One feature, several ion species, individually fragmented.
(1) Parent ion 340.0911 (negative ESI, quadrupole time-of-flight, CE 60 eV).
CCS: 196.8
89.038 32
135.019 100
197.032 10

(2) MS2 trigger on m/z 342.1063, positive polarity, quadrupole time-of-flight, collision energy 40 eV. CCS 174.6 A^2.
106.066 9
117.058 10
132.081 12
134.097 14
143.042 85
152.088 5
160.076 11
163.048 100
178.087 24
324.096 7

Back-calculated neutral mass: 341.0984 from 340.0911 as [M-H]-, 341.0990 from 342.1063 as [M+H]+.
1. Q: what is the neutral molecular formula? C15H14F3N3O3
2. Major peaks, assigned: from the [M+H]+ precursor, 324.096 C15H13F3N3O2+, 178.087 C10H12NO2+, 163.048 C6H6F3N2+
3. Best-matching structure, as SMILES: Cc1ccc(NC(=O)C(C)n2ccc(C(F)(F)F)n2)cc1C(=O)O
